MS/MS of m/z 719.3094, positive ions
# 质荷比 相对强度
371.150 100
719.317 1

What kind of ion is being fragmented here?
[2M+Na]+
Candidate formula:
C17H21FN4O3
Q: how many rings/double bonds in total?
9
Which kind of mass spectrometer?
Bruker timsTOF Pro 2
Energy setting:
20 eV
CCS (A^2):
253.5
